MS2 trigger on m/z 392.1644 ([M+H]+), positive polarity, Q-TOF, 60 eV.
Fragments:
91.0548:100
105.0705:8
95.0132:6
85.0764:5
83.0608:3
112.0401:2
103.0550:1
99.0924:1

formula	C19H25N3O4S
name	5-{[4-(2-methyl-2-phenylpropyl)piperazin-1-yl]sulfonyl}furan-2-carboxamide
smiles	CC(C)(CN1CCN(S(=O)(=O)c2ccc(C(N)=O)o2)CC1)c1ccccc1
